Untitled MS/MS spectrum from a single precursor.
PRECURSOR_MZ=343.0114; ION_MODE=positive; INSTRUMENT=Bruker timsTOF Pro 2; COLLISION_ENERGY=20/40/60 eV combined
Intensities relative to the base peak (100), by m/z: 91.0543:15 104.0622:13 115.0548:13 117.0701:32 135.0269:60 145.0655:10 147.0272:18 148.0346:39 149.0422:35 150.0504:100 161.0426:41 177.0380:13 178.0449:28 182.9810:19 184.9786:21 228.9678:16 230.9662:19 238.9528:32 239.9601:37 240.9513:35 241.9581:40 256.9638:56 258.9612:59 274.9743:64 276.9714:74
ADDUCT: [M+H]+
PRECURSOR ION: C13H16BrN2O2S+
FRAGMENTS: 274.9743 C10H12BrO2S+; 256.9638 C10H10BrOS+; 239.9601 C10H9BrS+; 238.9528 C10H8BrS+; 161.0426 C10H9S+; 150.0504 C9H10S+; 149.0422 C9H9S+; 148.0346 C9H8S+
FORMULA: C13H15BrN2O2S
RDBE: 7
NAME: 1-[4-bromo-5-methyl-2-(propan-2-yl)benzenesulfonyl]-1H-pyrazole
SMILES: c1(C)cc(S(=O)(=O)n2cccn2)c(C(C)C)cc1Br
